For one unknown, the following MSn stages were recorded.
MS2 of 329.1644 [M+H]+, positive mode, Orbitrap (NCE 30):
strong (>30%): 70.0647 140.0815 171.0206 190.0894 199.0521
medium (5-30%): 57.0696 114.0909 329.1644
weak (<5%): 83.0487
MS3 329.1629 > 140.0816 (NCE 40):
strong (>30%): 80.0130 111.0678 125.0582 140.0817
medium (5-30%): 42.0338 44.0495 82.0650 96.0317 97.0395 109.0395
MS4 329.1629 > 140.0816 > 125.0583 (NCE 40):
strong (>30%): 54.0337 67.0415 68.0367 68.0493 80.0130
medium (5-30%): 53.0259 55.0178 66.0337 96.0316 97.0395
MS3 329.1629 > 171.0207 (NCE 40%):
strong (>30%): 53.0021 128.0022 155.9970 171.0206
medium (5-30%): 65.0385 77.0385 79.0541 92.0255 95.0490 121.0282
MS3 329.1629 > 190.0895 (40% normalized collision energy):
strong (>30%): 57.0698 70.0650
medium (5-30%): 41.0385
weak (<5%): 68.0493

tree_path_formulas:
C14H25N4O3S+ -(C8H15NO2S)-> C6H10N3O+ -(CH3)-> C5H7N3O+
C14H25N4O3S+ -(C6H9N3O)-> C8H16NO2S+
Q: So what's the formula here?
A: C14H24N4O3S
Q: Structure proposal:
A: CCCCS(=O)(=O)N1CCC(Oc2ccc(N(C)C)nn2)C1
